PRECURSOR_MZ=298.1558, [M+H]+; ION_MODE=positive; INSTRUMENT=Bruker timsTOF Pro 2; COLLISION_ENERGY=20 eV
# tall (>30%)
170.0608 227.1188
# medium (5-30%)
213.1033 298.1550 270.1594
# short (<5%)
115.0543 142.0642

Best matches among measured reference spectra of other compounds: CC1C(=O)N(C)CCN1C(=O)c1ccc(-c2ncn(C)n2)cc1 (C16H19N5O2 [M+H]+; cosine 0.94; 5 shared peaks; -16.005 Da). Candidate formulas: C11H25Cl2N5 (-0.6 ppm), C17H19N3O2 (+2.7 ppm), C10H16FN9O (+7.9 ppm); 21 CHNOPSFCl formulas within 10 ppm. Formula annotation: C17H19N3O2. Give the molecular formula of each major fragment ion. 270.1594 C16H20N3O+; 227.1188 C14H15N2O+; 213.1033 C13H13N2O+; 170.0608 C11H8NO+. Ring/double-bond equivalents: 10. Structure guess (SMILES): CC1C(=O)N(C)CCN1C(=O)c1ccc(C2(C#N)CC2)cc1.
